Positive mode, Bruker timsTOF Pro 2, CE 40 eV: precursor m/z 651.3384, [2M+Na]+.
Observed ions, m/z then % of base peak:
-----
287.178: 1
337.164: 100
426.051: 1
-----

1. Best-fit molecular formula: C17H22N4O2
2. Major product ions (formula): 337.164 C17H22N4NaO2+
3. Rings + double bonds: 9
